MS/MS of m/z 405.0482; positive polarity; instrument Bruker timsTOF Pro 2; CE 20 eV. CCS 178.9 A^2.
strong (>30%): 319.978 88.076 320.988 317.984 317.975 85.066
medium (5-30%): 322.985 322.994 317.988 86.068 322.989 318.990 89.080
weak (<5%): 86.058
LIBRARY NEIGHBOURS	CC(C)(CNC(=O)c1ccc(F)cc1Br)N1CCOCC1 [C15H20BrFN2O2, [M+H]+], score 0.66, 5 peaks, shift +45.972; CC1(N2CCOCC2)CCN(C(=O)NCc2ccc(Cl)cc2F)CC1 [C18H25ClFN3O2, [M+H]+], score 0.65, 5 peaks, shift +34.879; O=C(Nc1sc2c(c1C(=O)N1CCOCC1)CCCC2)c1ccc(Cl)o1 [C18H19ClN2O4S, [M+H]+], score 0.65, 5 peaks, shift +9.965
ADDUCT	[M+H]+
FORMULA	C15H21BrN2O4S
FRAGMENTS	88.076 C4H10NO+; 86.058 C4H8NO+; 85.066 C5H9O+
SMILES	CC(C)CC(=O)Nc1ccc(Br)cc1S(=O)(=O)N1CCOCC1
